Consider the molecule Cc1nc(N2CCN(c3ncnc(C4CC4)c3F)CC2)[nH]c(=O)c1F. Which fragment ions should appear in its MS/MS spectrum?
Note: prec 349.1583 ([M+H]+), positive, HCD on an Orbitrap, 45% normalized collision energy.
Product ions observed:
<peaks>
- 153.046,3% C7H6FN2O+
- 153.082,2%
- 154.077,10% C7H9FN3+
- 160.087,8% C9H10N3+
- 170.073,45% C7H9FN3O+
- 180.093,100% C9H11FN3+
- 196.088,30% C9H11FN3O+
- 197.084,2% C8H10FN4O+
- 206.109,2% C11H13FN3+
- 349.158,11% C16H19F2N6O+
</peaks>
